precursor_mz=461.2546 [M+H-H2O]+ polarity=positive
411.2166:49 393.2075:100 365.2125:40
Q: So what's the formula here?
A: C26H38O8
Q: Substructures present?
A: carboxylic acid; ester; ketone; alcohol; methoxy
Q: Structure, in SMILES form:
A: C=C1CC2C(C)(CCC(=O)O)C(C(C)(C)O)CCC2(C)C2(C(=O)OC)C(=O)C(C)(O)C(=O)C12C
Q: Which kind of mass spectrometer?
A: Orbitrap ID-X
Q: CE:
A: 20% (normalized)
